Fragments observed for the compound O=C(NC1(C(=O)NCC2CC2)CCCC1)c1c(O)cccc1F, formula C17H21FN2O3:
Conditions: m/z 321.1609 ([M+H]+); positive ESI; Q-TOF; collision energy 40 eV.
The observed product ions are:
84.081 100
139.031 6
221.135 4
69.046 4
143.025 3
CCS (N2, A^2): 231.3
